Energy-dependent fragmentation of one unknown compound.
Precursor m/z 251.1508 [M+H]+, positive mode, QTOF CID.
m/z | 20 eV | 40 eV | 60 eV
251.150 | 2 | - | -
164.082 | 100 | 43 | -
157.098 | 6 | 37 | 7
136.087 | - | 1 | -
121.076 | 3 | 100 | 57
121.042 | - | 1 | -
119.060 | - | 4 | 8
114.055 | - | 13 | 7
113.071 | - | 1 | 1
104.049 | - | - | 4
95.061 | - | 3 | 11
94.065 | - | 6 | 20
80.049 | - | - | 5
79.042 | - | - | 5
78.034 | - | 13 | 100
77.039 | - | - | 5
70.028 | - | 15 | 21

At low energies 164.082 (C8H10N3O+) dominates the spectrum; 78.034 (C5H4N+) does so at high energies.
Fragmentation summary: 164.082 C8H10N3O+; 157.098 C7H13N2O2+; 121.076 C7H9N2+; 114.055 C5H8NO2+; 95.061 C5H7N2+; 78.034 C5H4N+; 70.028 C3H4NO+
Formula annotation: C12H18N4O2
Which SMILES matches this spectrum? O=C(NCCNc1ccccn1)N1CCOCC1
